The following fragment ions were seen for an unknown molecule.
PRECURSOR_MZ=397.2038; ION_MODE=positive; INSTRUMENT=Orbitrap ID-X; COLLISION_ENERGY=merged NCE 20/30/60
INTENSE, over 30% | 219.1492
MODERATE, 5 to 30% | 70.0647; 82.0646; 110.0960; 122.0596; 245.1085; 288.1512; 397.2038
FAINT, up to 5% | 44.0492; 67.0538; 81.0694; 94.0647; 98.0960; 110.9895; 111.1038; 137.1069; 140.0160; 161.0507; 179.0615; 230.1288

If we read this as [M+H]+, the neutral should be 397.2038 - 1.0073 = 396.1965 Da.
Formula: C22H25FN4O2, +0.9 ppm, RDBE 12 (one of 42 candidates at 5 ppm).
Breaking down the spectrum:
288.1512 C16H19FN3O+, loss of C6H7NO
245.1085 C14H14FN2O+, loss of C8H12N2O
219.1492 C13H19N2O+, loss of C9H7FN2O
122.0596 C7H8NO+, loss of C15H18FN3O
110.0960 C7H12N+, loss of C15H14FN3O2
82.0646 C5H8N+, loss of C17H18FN3O2
70.0647 C4H8N+, loss of C18H18FN3O2
67.0538 C5H7+, loss of C17H19FN4O2
44.0492 C2H6N+, loss of C20H20FN3O2
Portions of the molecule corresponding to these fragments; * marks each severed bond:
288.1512 *CN1CCC(Cn2c(C)nc3cc(F)ccc3c2=O)CC1
219.1492 *CC1CCN(Cc2cc(C3CC3)on2)CC1
122.0596 *Cc1cc(C2CC2)on1
110.0960 *CC1CCN(C*)CC1
Pretty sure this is Fc1ccc2c(=O)n(CC3CCN(Cc4cc(C5CC5)on4)CC3)c(C)nc2c1 - formula checks out as C22H25FN4O2.
